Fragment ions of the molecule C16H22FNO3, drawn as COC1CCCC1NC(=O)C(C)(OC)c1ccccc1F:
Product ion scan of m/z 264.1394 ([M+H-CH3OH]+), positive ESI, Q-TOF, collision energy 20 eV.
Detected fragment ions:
tall, 30-100%: 82.067 [C5H8N+] 121.045 [C8H6F+] 166.066 [C9H9FNO+] 168.082 [C9H11FNO+] 232.114 [C14H15FNO+] 264.140 [C15H19FNO2+]
medium, 5-30%: 114.092 [C6H12NO+] 204.117 [C13H15FN+]
